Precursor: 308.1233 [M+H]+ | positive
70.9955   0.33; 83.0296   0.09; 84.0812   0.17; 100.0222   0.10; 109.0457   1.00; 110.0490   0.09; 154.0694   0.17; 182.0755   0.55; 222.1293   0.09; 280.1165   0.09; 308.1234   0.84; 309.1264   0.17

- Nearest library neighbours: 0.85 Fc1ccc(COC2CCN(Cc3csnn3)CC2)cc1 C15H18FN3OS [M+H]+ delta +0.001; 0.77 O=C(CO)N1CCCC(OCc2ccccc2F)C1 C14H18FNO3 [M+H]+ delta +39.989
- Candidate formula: C15H18FN3OS
- Write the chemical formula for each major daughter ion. 222.1293 C13H17FNO+; 109.0457 C7H6F+; 84.0812 C5H10N+
- Which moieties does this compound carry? tertiary amine, benzene ring, piperidine, aryl fluoride
- What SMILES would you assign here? Fc1ccccc1COC1CCN(Cc2csnn2)CC1
- Instrument: Bruker timsTOF Pro 2
- CE: stepped 20/40/60 eV
- CCS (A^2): 165.6
